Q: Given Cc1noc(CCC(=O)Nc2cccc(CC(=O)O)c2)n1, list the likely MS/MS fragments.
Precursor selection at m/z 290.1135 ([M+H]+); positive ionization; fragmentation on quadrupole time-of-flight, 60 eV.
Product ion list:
medium, 5-30%: m/z 142.0655
large, above 30% of base peak: m/z 106.0650, 77.0386, 79.0541, 89.0387, 115.0550, 83.0241, 117.0574
